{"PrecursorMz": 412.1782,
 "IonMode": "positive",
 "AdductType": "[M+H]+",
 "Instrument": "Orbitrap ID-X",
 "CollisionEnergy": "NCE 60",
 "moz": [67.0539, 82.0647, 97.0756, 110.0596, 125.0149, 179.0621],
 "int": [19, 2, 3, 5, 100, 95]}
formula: C23H26ClN3O2
groups: amide; benzene ring; furan; pyrazole; aryl chloride
smiles: C1CCC(C(=O)NCC(c2ccco2)n2nc(C)cc2C)(c2ccc(Cl)cc2)C1
